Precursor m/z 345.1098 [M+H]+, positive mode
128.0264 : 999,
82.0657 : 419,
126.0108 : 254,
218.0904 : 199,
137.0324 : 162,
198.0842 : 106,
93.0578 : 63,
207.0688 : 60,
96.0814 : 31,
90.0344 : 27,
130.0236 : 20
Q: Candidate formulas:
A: C15H16ClF3N4 (+2.8 ppm), C12H22F2N2O3S2 (-4.3 ppm), C14H20ClF3O4 (+6.7 ppm), C16H11F3N6 (+8.1 ppm); 91 CHNOPSFCl formulas within 10 ppm
Q: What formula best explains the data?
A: C15H16ClF3N4
Q: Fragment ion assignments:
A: 128.0264 C6H7ClN+; 126.0108 C6H5ClN+; 82.0657 C5H8N+
Q: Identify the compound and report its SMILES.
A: n1cc(Cl)cc(CN2CCC(c3ncc(C(F)(F)F)[nH]3)CC2)c1
Q: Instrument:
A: Bruker timsTOF Pro 2
Q: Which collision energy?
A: 40 eV
Q: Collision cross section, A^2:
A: 173.8
